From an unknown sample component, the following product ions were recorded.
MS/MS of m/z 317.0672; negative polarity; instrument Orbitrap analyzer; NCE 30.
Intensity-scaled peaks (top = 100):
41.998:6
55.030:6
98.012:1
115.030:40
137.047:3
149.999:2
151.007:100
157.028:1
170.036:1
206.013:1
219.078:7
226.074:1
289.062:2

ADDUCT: [M-H]-
DIAGNOSTIC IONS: 41.998 = cyanate
FORMULA: C12H11ClN8O
GROUPS: amide, benzene ring, aryl chloride
SMILES: Cn1cnnc1CNC(=O)c1ccc(-n2cnnn2)cc1Cl
